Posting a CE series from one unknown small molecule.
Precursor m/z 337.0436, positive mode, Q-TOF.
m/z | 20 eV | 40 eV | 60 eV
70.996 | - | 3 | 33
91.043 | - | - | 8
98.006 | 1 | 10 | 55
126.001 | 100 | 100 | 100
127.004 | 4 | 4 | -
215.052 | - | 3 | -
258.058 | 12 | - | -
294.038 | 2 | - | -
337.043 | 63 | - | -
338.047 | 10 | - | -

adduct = [M+H]+
fragments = 258.058 C12H10N4OS+; 126.001 C5H4NOS+; 98.006 C4H4NS+
formula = C13H12N4O3S2
smiles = Cc1ncsc1-c1nc(-c2cccc(NS(C)(=O)=O)c2)no1
